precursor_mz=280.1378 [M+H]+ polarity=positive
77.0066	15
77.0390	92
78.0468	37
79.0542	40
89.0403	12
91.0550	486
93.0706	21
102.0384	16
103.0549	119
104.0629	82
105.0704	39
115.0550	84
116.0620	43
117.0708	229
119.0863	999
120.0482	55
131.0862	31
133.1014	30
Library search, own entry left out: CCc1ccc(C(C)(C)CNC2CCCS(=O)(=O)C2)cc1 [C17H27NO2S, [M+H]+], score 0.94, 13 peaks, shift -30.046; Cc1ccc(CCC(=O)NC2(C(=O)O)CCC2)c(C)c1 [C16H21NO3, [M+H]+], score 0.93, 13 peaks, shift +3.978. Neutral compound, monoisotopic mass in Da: 279.1293. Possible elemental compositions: C15H21NO2S (+4.4 ppm), C10H22ClN5S (+7.4 ppm), C12H25NO2S2 (-7.7 ppm); 15 CHNOPSFCl formulas within 10 ppm. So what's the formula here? C15H21NO2S. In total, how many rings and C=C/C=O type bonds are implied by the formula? 6. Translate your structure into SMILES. C1CS(=O)CCN1C(=O)CCc1ccc(C)cc1C. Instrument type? Bruker timsTOF Pro 2. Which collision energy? 60 eV.
